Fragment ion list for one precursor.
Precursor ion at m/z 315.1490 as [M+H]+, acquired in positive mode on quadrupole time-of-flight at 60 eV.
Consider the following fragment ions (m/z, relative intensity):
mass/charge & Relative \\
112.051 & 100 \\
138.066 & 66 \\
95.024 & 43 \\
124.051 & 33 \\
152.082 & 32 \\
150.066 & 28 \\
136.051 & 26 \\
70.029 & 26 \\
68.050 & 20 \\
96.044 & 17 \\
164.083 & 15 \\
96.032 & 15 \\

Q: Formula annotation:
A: C13H22N4O3S
Q: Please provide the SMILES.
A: CCOc1ccnc(N2CCN(S(=O)(=O)CC)CC2C)n1
